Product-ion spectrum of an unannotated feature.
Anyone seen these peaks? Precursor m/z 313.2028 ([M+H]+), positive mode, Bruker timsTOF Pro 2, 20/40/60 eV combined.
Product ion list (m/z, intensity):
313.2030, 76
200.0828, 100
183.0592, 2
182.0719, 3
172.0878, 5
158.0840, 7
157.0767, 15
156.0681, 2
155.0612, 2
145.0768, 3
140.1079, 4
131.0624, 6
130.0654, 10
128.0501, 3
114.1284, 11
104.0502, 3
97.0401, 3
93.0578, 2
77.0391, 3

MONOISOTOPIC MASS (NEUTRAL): 312.1950. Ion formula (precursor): C18H25N4O+. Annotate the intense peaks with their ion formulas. 200.0828 C11H10N3O+, 172.0878 C10H10N3+, 158.0840 C10H10N2+, 157.0767 C10H9N2+, 145.0768 C9H9N2+, 140.1079 C8H14NO+, 114.1284 C7H16N+, 97.0401 C4H5N2O+. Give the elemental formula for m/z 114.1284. C7H16N+. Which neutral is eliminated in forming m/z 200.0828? C7H15N. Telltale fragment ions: 77.0391 = phenyl. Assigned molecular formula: C18H24N4O. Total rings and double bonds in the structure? 9. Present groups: urea; benzene ring; pyrazole. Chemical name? 3-methyl-N-(3-methyl-1-phenyl-1H-pyrazol-4-yl)azepane-1-carboxamide. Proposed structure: C1CCCC(C)CN1C(=O)Nc1cn(-c2ccccc2)nc1C.
